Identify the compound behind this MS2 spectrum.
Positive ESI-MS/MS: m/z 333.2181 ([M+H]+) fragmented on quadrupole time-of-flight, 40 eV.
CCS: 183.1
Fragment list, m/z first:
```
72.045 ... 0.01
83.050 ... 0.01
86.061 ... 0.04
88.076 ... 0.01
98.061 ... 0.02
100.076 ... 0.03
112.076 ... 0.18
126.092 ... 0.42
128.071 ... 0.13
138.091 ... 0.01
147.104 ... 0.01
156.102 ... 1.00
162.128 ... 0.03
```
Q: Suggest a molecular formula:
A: C19H28N2O3
Q: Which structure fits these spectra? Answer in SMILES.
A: Cc1cccc(C(C)C)c1NC(=O)CN1CCOC2COCCC21
